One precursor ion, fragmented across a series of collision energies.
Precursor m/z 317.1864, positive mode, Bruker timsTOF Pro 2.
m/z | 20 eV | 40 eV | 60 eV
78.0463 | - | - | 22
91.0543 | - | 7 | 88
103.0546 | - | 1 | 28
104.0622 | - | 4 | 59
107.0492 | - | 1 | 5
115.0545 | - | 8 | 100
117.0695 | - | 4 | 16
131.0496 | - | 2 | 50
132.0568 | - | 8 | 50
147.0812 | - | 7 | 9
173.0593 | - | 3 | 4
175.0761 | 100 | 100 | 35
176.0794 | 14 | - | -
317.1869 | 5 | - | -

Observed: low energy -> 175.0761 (C11H11O2+) base peak; high energy -> 115.0545 (C9H7+) base peak.
1. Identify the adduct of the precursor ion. [M+H]+
2. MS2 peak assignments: 175.0761 C11H11O2+; 132.0568 C9H8O+; 131.0496 C9H7O+; 117.0695 C9H9+; 115.0545 C9H7+; 104.0622 C8H8+; 103.0546 C8H7+; 91.0543 C7H7+
3. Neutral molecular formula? C18H24N2O3
4. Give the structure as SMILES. COc1ccc(C(=O)NC2CCC(=O)NC2(C)C)cc1C1CC1
